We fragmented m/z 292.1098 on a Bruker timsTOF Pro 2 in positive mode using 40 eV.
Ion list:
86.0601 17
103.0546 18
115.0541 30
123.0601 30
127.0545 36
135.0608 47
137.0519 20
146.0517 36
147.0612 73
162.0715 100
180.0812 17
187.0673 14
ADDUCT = [M+H]+
NEUTRAL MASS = 291.1019
PRECURSOR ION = C14H15FN3O3+
FRAGMENTS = 162.0715 C10H9FN+; 147.0612 C10H8F+; 135.0608 C9H8F+
FORMULA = C14H14FN3O3
RDBE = 9
GROUPS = amide; alcohol; benzene ring; pyrrolidine; aryl fluoride
SMILES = c1(C(=O)N2CC(O)CC2c2ccc(F)cc2)noc(C)n1
NAME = 5-(4-fluorophenyl)-1-(5-methyl-1,2,4-oxadiazole-3-carbonyl)pyrrolidin-3-ol
